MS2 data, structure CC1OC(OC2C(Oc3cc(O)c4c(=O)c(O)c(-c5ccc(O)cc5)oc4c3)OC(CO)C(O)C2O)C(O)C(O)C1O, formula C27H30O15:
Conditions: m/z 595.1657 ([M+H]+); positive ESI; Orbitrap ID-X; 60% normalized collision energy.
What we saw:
msms = [(287.055, 1000, "C15H11O6+"), (85.028, 132, "C4H5O2+"), (71.049, 87, "C4H7O+"), (153.018, 40, "C7H5O4+"), (165.018, 32, "C8H5O4+"), (69.033, 28, "C4H5O+"), (121.028, 27, "C7H5O2+"), (97.028, 26, "C5H5O2+"), (57.033, 24, "C3H5O+")]
